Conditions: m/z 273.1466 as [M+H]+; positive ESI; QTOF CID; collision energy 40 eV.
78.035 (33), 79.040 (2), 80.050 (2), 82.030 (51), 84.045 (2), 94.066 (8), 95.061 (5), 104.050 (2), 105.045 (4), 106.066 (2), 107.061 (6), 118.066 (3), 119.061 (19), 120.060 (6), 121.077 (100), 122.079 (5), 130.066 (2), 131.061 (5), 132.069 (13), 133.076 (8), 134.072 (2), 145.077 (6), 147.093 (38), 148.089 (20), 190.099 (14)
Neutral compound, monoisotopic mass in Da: 272.1386
Which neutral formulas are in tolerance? C13H16N6O (+2.8 ppm), C7H18F2N6O3 (-5.6 ppm), C8H16F4N6 (+7.6 ppm), C10H22F2N2O2S (+8.5 ppm); 18 CHNOPSFCl formulas within 10 ppm
What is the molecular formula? C13H16N6O
Determine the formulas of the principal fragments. 148.089 C8H10N3+, 147.093 C9H11N2+, 121.077 C7H9N2+, 82.030 C4H4NO+, 78.035 C5H4N+
Please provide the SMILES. Cn1nncc1C(=O)N1CCN(c2ccccn2)CC1
